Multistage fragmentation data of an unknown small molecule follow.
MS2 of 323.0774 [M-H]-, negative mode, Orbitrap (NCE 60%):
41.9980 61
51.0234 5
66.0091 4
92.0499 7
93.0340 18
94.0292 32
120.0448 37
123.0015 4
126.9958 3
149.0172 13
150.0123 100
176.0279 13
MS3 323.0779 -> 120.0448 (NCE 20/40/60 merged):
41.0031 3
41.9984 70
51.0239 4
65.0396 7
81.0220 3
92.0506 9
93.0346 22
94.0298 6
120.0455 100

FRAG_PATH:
C14H13F2N4OS- -(C7H7F2N3S)-> C7H6NO-
Which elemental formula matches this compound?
C14H14F2N4OS
Best-matching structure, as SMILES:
O=C(NC1CN(c2ncnc3ccsc23)C1)C1CC(F)(F)C1
